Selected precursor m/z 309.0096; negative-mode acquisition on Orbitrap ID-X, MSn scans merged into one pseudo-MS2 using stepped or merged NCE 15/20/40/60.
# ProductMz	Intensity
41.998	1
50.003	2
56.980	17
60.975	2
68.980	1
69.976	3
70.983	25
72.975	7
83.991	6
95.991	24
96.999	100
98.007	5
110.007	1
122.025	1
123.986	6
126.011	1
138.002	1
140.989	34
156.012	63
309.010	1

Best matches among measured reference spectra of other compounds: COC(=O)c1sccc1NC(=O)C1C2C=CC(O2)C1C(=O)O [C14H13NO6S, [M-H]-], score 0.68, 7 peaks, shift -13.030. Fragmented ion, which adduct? [M-H]-. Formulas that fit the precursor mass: C11H13ClF2N2S2 (-2.6 ppm), C10H11FO8S (+3.3 ppm), C13H11ClN2O3S (-3.3 ppm), C8H13F3O5S2 (+4.0 ppm), C13H8ClF5O (-4.9 ppm); 45 CHNOPSFCl formulas within 5 ppm. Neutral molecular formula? C13H11ClN2O3S. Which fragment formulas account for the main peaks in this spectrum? 156.012 C6H6NO2S-; 123.986 C5H2NOS-; 98.007 C4H4NS-; 96.999 C4H3NS-; 95.991 C4H2NS-. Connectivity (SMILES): COC(=O)c1sccc1NC(=O)Nc1ccc(Cl)cc1. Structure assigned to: methyl 3-{[(4-chloroanilino)carbonyl]amino}-2-thiophenecarboxylate.
